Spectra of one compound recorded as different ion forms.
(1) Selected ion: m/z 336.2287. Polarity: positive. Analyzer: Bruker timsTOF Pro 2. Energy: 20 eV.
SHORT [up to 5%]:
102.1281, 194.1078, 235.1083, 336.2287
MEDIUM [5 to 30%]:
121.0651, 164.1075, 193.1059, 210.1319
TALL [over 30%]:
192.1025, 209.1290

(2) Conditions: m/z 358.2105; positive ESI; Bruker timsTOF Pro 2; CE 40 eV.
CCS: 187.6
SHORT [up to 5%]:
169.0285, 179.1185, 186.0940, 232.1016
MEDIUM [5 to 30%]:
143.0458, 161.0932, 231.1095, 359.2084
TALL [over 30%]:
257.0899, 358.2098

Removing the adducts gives 335.2214 from 336.2287 as [M+H]+, 335.2213 from 358.2105 as [M+Na]+.
Formula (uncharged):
C18H29N3O3
Major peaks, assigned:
from the [M+Na]+ precursor, 257.0899 C12H14N2NaO3+; 231.1095 C11H16N2NaO2+; 179.1185 C10H15N2O+
Proposed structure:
CCC(NC(=O)NCc1cccc(OCC(=O)N(C)C)c1)C(C)C
